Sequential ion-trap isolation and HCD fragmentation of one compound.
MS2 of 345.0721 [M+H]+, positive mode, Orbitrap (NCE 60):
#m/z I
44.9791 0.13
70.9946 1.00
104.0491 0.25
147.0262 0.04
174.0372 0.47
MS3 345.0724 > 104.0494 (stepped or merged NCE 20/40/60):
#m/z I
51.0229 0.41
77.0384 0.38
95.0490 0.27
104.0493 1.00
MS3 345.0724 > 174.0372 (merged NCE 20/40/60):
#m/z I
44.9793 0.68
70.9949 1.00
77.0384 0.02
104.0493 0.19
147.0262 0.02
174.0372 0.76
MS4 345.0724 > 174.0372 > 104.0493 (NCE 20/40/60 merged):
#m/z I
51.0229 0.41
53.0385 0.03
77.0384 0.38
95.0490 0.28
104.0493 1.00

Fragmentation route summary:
C17H17N2O2S2+ -(C7H9NO2S)-> C10H8NS+
Q: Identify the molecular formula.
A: C17H16N2O2S2
Q: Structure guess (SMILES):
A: Cc1ccc(S(=O)(=O)NCc2csc(-c3ccccc3)n2)cc1
